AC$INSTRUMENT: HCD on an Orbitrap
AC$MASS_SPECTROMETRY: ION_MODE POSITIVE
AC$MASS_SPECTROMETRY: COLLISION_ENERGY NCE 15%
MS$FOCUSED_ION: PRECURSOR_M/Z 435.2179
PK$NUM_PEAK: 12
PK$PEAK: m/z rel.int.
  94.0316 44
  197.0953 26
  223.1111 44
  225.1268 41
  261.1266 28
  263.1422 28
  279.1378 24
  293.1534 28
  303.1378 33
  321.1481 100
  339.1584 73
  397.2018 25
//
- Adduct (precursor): [M+H]+
- Calculate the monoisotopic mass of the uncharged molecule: 434.2105
- So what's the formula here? C24H31FO6
- Please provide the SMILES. C1=CC(=O)C=C2C(F)CC3C(C(O)CC4(C)C3CC3OC(C)(C)OC34C(=O)CO)C12C
- Can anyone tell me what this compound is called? flunisolide
